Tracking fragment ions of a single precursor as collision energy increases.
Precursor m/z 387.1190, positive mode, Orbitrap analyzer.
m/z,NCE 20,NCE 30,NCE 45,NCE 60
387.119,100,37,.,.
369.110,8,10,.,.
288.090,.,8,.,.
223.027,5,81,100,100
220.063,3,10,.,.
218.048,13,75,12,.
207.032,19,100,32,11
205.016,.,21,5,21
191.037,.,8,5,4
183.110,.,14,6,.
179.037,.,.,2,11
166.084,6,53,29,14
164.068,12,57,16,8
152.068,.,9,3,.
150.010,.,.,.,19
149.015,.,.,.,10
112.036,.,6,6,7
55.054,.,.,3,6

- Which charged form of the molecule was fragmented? [M+H]+
- Key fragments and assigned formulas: 220.063 C11H11ClN3+, 218.048 C11H9ClN3+, 207.032 C10H8ClN2O+, 205.016 C10H6ClN2O+, 183.110 C7H14F3N2+, 179.037 C9H8ClN2+, 166.084 C7H11F3N+, 164.068 C7H9F3N+
- What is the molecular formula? C17H18ClF3N4O
- Give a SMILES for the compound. O=C(NCC1CCN(CC(F)(F)F)C1)c1cc(-c2ccccc2Cl)n[nH]1
